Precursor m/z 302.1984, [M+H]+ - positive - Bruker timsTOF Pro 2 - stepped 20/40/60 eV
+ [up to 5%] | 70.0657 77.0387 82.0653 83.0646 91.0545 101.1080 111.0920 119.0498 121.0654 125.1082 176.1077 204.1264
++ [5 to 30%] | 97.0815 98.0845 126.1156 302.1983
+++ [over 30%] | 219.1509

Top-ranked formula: C16H23N5O
Identify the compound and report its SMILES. Cn1cnnc1CN1CCN(CCOc2ccccc2)CC1
